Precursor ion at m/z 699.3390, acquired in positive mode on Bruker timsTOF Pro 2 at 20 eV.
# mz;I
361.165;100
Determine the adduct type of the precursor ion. [2M+Na]+. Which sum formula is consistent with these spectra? C19H22N4O2. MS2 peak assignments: 361.165 C19H22N4NaO2+.
